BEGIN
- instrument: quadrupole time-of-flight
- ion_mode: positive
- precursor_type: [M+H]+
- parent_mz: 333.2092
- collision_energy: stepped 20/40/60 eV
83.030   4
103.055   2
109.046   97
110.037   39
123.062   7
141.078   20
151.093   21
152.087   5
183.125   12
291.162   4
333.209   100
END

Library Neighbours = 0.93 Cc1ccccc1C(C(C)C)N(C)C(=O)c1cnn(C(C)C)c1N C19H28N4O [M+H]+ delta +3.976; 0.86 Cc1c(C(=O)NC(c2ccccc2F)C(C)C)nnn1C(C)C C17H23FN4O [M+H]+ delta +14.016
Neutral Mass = 332.2012
Candidate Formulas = C18H25FN4O (+2.1 ppm), C18H33FS2 (+3.5 ppm), C13H25F5N4 (+6.0 ppm), C11H22F2N10 (+6.7 ppm); 21 CHNOPSFCl formulas within 10 ppm
Formula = C18H25FN4O
Fragments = 183.125 C8H15N4O+, 151.093 C10H12F+, 141.078 C5H9N4O+, 110.037 C4H4N3O+, 109.046 C7H6F+
Diagnostic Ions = 109.046 = fluorobenzyl
Smiles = c1(C(C(C)C)N(C)C(=O)c2cnn(C(C)C)c2N)ccc(F)cc1
